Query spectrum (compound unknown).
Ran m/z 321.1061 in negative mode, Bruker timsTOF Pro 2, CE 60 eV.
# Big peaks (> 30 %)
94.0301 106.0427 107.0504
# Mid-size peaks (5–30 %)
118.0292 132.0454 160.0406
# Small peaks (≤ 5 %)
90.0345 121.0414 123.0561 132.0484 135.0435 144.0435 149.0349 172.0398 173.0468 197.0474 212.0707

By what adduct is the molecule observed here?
[M-H]-
Uncharged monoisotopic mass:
322.1129
m/z 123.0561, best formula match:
C6H7N2O-
Formula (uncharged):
C16H16F2N2O3
How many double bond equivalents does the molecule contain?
9
Any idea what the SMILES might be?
Cc1ccc(C(=O)NCc2cccc(OCC(F)F)n2)cc1O
